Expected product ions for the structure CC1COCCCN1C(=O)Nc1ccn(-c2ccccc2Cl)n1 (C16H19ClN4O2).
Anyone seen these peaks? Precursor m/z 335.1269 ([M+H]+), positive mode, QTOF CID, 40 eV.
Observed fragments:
strong (>30%): 116.108 220.028
medium (5-30%): 88.076 98.097 177.023
weak (<5%): 157.064 185.059
Collision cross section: 180.6
